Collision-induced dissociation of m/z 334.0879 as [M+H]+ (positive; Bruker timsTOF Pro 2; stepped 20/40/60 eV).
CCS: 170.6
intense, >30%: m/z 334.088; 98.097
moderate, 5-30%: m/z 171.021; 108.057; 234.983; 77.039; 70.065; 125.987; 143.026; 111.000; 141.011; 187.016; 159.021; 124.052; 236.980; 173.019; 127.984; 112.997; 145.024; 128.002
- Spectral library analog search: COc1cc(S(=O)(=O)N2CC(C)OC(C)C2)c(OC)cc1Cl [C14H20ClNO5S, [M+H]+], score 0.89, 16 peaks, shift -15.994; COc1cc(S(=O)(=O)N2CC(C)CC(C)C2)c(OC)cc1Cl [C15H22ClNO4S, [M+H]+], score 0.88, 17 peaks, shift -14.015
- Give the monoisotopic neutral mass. 333.0802
- Formula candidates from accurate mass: C14H20ClNO4S (+1.4 ppm), C11H22F2NO2PS2 (+2.6 ppm), C16H8FN7O (+9.6 ppm); 78 CHNOPSFCl formulas within 10 ppm
- Molecular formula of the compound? C14H20ClNO4S
- Which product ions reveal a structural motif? 77.039 = phenyl
- Proposed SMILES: COc1cc(S(=O)(=O)N2CCCCCC2)c(OC)cc1Cl
